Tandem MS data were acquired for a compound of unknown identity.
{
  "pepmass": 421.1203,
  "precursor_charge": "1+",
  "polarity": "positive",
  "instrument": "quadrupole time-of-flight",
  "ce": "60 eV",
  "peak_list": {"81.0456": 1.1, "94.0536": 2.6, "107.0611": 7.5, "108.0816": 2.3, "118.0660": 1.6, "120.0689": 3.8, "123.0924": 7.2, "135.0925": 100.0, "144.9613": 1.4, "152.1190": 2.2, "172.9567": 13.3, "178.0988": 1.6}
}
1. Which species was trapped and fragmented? [M+H]+
2. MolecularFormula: C20H22Cl2N4O2
3. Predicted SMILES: C1CCn2c(CNC(=O)C3CCCN3C(=O)c3ccc(Cl)c(Cl)c3)cnc2C1
